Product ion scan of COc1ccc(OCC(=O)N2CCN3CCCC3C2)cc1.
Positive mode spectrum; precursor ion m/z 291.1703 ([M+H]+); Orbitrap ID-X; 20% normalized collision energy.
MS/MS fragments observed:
(291.170 100) <C16H23N2O3+>
(127.123 27) <C7H15N2+>
(273.160 18) <C16H21N2O2+>
(125.107 11) <C7H13N2+>
(70.065 7) <C4H8N+>
(83.073 5) <C5H9N+>
(84.080 5) <C5H10N+>
(137.059 2) <C8H9O2+>
